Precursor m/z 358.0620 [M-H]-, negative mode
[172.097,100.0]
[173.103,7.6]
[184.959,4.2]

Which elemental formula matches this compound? C16H19Cl2NO4. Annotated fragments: 172.097 C8H14NO3-. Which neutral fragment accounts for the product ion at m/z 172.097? C8H4Cl2O. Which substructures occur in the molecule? carboxylic acid; amide; benzene ring; aryl chloride. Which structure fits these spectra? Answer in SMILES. O=C(O)CCN(C(=O)Cc1ccc(Cl)c(Cl)c1)C1CCOCC1. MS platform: Bruker timsTOF Pro 2. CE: 20 eV. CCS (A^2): 195.1.
